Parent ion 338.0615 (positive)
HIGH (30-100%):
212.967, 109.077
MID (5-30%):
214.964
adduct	[M+H]+
neutral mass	337.0538
formula	C13H16BrN5O
smiles	Cc1nc(CNC(=O)c2[nH]nc(C3CC3)c2Br)[nH]c1C
instrument	Bruker timsTOF Pro 2
collision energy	40 eV
ccs	174.0
